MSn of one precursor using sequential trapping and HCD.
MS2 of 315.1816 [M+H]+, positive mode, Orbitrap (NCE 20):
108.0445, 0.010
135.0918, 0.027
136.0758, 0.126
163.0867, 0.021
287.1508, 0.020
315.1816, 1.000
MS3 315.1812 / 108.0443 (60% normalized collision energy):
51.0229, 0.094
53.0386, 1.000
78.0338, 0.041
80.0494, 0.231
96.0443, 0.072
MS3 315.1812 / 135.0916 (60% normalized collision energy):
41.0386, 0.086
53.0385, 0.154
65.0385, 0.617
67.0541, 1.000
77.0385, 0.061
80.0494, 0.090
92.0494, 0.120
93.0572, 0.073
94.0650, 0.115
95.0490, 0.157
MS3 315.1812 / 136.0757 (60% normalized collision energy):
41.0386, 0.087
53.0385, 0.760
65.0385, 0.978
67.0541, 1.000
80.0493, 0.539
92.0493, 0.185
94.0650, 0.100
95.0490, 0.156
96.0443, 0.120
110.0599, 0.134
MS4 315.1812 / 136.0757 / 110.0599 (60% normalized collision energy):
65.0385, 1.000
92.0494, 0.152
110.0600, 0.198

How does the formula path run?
C17H23N4O2+, minus C11H17N3O gives C6H6NO+
C17H23N4O2+, minus C9H12N2O2 gives C8H11N2+
C17H23N4O2+, minus C9H13N3O gives C8H10NO+, minus C2H2 gives C6H8NO+
Question: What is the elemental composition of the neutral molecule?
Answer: C17H22N4O2
Question: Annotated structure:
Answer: CCOc1ncccc1CNC(=O)C1CCc2nc(C)[nH]c2C1
